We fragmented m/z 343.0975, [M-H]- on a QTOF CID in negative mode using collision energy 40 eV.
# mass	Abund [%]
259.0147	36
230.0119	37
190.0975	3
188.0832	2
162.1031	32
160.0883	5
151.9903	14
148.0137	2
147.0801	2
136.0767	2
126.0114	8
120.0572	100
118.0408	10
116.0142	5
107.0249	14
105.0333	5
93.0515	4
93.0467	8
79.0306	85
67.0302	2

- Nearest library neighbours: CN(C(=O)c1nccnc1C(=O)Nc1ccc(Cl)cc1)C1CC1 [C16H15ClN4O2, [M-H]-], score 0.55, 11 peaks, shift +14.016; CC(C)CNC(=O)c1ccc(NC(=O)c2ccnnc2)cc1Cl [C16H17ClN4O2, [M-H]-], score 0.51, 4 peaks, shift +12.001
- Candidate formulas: C9H19Cl2FN8O (+1.4 ppm), C17H17ClN4O2 (+2.2 ppm), C13H10F2N10 (-3.0 ppm); 89 CHNOPSFCl formulas within 10 ppm
- Composition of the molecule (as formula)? C17H17ClN4O2
- What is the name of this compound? N-(4-chlorophenyl)-3-(3-methylpyrrolidine-1-carbonyl)pyrazine-2-carboxamide
- Structure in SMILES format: CC1CCN(C(=O)c2nccnc2C(=O)Nc2ccc(Cl)cc2)C1
